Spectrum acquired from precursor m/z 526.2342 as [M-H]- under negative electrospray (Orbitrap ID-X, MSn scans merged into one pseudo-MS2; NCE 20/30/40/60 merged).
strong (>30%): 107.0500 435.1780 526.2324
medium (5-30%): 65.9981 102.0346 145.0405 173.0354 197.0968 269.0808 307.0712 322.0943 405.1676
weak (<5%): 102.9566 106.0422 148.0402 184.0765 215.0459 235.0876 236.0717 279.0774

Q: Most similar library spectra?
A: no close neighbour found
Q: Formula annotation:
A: C31H33N3O5
Q: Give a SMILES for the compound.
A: Cc1cc(C(O)=C2C(=O)C(=O)N(CCCN3CCOCC3)C2c2ccncc2)ccc1OCc1ccccc1
